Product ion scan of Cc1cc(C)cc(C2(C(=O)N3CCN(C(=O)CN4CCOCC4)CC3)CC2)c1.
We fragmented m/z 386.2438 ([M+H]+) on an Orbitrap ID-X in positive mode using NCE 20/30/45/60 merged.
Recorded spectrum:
(386.2437, 28)
(145.1010, 21)
(130.0774, 3)
(105.0696, 3)
(100.0753, 100)
(72.0805, 3)
(70.0648, 7)
(56.0493, 6)
